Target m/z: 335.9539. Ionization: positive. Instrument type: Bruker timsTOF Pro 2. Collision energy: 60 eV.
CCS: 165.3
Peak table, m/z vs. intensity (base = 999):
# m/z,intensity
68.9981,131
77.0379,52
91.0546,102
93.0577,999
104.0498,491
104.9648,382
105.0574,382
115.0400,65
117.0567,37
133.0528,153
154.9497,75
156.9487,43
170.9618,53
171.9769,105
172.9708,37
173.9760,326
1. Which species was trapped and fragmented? [M+H]+
2. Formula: C10H10BrNO5S
3. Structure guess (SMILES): O=C(O)CS(=O)(=O)CC(=O)Nc1ccc(Br)cc1
